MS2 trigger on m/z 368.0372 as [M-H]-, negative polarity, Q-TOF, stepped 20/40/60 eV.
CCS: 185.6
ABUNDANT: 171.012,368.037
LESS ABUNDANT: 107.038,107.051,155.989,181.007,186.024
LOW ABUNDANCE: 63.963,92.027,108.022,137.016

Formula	C16H16ClNO5S
Smiles	COc1ccc(S(=O)(=O)NC(Cc2ccc(Cl)cc2)C(=O)O)cc1
